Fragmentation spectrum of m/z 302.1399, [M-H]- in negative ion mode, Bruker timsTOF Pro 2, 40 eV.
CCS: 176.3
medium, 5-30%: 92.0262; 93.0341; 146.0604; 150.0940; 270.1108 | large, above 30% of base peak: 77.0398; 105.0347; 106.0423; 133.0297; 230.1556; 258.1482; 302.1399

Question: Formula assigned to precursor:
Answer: C17H20NO4-
Question: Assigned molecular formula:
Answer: C17H21NO4
Question: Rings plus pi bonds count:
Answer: 8
Question: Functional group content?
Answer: carboxylic acid; amide; methoxy; benzene ring; piperidine
Question: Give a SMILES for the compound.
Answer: COc1ccccc1C(=O)N1CCC(C(=O)O)C2CCCC21
